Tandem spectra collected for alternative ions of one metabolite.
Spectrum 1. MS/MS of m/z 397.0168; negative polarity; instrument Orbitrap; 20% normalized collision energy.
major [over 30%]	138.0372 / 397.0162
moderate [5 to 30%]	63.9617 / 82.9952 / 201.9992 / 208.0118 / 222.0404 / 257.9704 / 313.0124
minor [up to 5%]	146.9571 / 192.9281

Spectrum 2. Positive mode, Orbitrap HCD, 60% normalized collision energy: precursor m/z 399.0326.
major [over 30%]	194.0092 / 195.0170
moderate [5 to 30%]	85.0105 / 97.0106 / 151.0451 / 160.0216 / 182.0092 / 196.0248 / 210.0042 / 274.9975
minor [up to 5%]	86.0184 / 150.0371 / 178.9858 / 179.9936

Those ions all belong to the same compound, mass 398.0241 from 397.0168 as [M-H]-; 398.0253 from 399.0326 as [M+H]+.
Q: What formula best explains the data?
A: C16H18N2O2S4
Q: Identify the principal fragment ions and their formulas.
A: from the [M+H]+ precursor, 274.9975 C9H11N2O2S3+, 196.0248 C9H10NS2+, 195.0170 C9H9NS2+, 194.0092 C9H8NS2+, 97.0106 C5H5S+
Q: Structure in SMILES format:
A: N(C(CC)c1cccs1)S(=O)(=O)c1ccc(-c2nc(CC)cs2)s1
Q: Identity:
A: 5-(4-ETHYL-1,3-THIAZOL-2-YL)-N-[1-(THIOPHEN-2-YL)PROPYL]THIOPHENE-2-SULFONAMIDE
